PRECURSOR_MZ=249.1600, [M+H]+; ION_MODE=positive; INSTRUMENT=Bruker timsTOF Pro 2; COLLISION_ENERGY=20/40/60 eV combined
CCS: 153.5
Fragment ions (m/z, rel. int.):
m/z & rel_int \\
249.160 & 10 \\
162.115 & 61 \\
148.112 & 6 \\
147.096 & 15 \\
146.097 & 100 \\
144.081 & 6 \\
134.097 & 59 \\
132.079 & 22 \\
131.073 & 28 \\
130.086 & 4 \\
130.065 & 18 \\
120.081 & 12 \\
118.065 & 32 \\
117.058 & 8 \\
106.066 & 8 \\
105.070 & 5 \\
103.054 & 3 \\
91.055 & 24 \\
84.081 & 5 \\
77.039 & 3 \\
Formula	C14H20N2O2
Smiles	CCC(C(=O)O)N1CCN(C)c2ccccc2C1
